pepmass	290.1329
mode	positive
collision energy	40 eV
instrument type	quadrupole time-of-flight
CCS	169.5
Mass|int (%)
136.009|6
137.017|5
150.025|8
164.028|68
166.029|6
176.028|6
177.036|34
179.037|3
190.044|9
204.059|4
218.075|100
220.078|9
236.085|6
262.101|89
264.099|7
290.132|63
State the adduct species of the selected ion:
[M+H]+
Monoisotopic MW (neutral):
289.1249
Candidate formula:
C15H19N3OS
Detected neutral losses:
C2H4 (ethylene) to 262.101
SMILES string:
c1nc(N2CCC(OC3CCC3)CC2)c2ccsc2n1
